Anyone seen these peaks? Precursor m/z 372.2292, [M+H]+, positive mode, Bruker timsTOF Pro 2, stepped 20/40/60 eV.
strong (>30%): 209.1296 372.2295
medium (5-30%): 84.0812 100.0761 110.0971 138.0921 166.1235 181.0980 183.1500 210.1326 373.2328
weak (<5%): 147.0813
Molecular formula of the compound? C21H29N3O3. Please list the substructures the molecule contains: lactam; urea; benzene ring; piperidine. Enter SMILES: O=C(NCC1CCOc2ccccc21)N1CCC(N2CCCCC2=O)CC1. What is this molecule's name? N-[(3,4-dihydro-2H-1-benzopyran-4-yl)methyl]-2-oxo-[1,4'-bipiperidine]-1'-carboxamide.
